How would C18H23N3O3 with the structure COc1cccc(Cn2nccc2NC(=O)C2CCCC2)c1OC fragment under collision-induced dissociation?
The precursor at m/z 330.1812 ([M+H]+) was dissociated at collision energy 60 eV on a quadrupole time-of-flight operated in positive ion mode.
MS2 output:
77.039 (5); 78.047 (3); 91.055 (49); 105.034 (2); 106.042 (2); 135.045 (100); 136.053 (94)
